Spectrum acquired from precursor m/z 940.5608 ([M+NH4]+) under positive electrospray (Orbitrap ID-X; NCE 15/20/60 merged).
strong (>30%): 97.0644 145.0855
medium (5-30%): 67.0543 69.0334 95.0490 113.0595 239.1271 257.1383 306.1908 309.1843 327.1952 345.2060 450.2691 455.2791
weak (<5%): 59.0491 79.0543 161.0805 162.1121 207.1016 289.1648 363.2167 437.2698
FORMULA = C49H78O16
PRECURSOR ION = C49H82NO16+
FRAGMENTS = 257.1383 C13H21O5+, 239.1271 C13H19O4+, 145.0855 C7H13O3+, 113.0595 C6H9O2+, 97.0644 C6H9O+, 95.0490 C6H7O+, 69.0334 C4H5O+, 67.0543 C5H7+
SMILES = C1CC2(O)C3(O)CC=C4CC(OC5CC(OC)C(OC6CC(OC)C(OC7CC(OC)C(O)C(C)O7)C(C)O6)C(C)O5)CCC4(C)C3CC(OC(=O)C=C(C)C(C)C)C2(C)C1(O)C(C)=O
NAME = Qingyangshengenin B
